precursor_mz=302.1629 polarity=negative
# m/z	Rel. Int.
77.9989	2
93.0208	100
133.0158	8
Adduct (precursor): [M-H]-. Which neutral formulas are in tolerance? C15H21N5O2 (+2.1 ppm), C15H29NOS2 (+3.7 ppm), C14H26ClN3O2 (-3.9 ppm), C12H25N5O2S (-9.0 ppm), C10H19F2N9 (-9.8 ppm); 14 CHNOPSFCl formulas within 10 ppm. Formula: C15H21N5O2. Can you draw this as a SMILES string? CC1(C)CN(C(=O)Cn2cnc(C#N)n2)CC2(CCCC2)O1. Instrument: Bruker timsTOF Pro 2. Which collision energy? 60 eV. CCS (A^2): 177.2.
